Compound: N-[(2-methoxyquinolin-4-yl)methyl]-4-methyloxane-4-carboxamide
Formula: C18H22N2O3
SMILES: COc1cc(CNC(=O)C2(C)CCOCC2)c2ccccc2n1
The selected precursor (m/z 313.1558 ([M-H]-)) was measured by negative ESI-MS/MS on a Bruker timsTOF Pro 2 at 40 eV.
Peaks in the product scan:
**less abundant [5-30%]** 313.155,213.067,199.050,187.086
**abundant [above 30% of base peak]** 158.061,143.038
